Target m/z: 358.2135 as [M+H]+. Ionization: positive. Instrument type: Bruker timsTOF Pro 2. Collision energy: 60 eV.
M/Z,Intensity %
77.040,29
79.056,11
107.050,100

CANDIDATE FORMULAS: C20H27N3O3 (+2.7 ppm), C17H31N3O3S (-6.7 ppm), C20H30ClF2N (+7.7 ppm), C13H32FN5OS2 (+8.4 ppm); 41 CHNOPSFCl formulas within 10 ppm
FORMULA: C20H27N3O3
FRAGMENTS: 107.050 C7H7O+, 79.056 C6H7+, 77.040 C6H5+
SMILES: Cc1nnc(C2CN(Cc3cccc(OC4CCCC4)c3)CC(C)O2)o1
NAME: (2R,6R)-4-{[3-(cyclopentyloxy)phenyl]methyl}-2-methyl-6-(5-methyl-1,3,4-oxadiazol-2-yl)morpholine
